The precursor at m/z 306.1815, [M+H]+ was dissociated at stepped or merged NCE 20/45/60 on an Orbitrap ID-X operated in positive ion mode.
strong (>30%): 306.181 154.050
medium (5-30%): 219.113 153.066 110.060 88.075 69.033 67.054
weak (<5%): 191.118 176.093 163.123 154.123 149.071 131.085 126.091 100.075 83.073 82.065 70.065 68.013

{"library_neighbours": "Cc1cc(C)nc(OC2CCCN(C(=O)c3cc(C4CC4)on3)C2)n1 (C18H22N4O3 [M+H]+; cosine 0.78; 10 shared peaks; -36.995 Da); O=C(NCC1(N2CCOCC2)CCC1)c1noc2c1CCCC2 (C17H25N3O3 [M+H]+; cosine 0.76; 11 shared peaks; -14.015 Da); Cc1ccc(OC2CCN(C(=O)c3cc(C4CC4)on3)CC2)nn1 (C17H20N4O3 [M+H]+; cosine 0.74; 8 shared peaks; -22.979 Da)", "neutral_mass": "305.1739", "formula": "C16H23N3O3", "fragments": "219.113 C12H15N2O2+; 153.066 C7H9N2O2+; 88.075 C4H10NO+; 69.033 C4H5O+; 67.054 C5H7+", "neutral_losses": "C4H9NO (morpholine) to 219.113", "smiles": "O=C(NCC1(N2CCOCC2)CCC1)c1cc(C2CC2)on1"}
